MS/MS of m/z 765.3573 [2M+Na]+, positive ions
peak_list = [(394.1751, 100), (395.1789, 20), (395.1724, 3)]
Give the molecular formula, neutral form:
C20H25N3O4
Instrument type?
Bruker timsTOF Pro 2
Which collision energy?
60 eV
Collision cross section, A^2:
272.0
